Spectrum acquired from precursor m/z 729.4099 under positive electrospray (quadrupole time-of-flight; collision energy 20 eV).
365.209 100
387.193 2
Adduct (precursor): [2M+H]+
Write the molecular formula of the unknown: C20H24N6O
Assign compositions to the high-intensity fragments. 365.209 C20H25N6O+
